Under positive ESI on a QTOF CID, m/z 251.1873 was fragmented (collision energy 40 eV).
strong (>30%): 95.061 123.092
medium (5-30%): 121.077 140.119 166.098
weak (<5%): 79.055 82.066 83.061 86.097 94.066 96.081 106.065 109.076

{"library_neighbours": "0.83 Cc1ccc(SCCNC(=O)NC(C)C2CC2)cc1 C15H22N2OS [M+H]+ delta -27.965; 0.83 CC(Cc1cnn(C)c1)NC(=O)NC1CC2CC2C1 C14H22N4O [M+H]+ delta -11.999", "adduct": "[M+H]+", "neutral_mass": "250.1794", "formula": "C13H22N4O", "fragments": "166.098 C8H12N3O+; 140.119 C7H14N3+; 123.092 C7H11N2+; 121.077 C7H9N2+; 95.061 C5H7N2+", "smiles": "Cc1[nH]ncc1CCCNC(=O)NC1CCCC1"}
